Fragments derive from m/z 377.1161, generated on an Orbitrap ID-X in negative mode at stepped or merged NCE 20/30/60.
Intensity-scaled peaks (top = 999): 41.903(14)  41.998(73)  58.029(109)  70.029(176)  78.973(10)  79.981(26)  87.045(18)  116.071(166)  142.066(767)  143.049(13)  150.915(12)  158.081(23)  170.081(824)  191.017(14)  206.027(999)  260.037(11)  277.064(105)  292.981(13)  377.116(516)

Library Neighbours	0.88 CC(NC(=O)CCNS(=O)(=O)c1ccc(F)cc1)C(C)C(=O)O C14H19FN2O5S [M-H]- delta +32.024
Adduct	[M-H]-
Formula	C18H22N2O5S
Fragments	277.064 C13H13N2O3S-, 206.027 C10H8NO2S-, 170.081 C8H12NO3-, 116.071 C5H10NO2-, 70.029 C3H4NO-, 58.029 C2H4NO-, 41.998 CNO-
Groups	carboxylic acid; amide; sulfonamide; benzene ring
Smiles	CC(C)(CNC(=O)CCNS(=O)(=O)c1ccc2ccccc2c1)C(=O)O
Name	2,2-dimethyl-3-[3-(naphthalene-2-sulfonamido)propanamido]propanoic acid
